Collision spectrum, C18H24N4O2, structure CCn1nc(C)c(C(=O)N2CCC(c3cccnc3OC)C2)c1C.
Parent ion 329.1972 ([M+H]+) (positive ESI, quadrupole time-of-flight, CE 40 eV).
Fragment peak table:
{"msms": [[151.0870, 100, "C8H11N2O+"], [123.0558, 60, "C6H7N2O+"], [162.0917, 27, "C10H12NO+"], [147.0684, 24], [146.0606, 17, "C9H8NO+"], [130.0658, 15, "C9H8N+"], [205.0979, 12, "C11H13N2O2+"], [122.0607, 8, "C7H8NO+"], [118.0655, 8, "C8H8N+"], [92.0499, 5, "C6H6N+"], [108.0449, 5, "C6H6NO+"], [173.0717, 3, "C10H9N2O+"]]}
CCS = 181.5
